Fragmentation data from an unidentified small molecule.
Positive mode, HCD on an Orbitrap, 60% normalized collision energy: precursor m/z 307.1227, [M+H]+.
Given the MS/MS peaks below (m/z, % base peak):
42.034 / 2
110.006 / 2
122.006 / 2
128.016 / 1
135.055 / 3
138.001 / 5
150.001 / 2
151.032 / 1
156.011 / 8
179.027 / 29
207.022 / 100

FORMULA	C14H18N4O2S
GROUPS	amide; tertiary amine; piperazine; thiophene; pyrimidine
SMILES	c12c(C)c(C(=O)N3CCN(C)CC3)sc1ncn(C)c2=O
